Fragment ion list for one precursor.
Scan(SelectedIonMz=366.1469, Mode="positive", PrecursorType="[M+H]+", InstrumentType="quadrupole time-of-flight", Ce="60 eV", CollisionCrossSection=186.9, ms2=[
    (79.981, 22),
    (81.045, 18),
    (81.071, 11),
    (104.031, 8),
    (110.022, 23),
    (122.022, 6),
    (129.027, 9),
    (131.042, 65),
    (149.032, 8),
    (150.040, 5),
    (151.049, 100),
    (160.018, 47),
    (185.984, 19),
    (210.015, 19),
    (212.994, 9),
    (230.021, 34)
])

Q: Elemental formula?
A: C15H22F3N3O2S
Q: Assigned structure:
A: CC1(C)C2CCC1(C)C(NS(=O)(=O)c1cnn(CC(F)(F)F)c1)C2
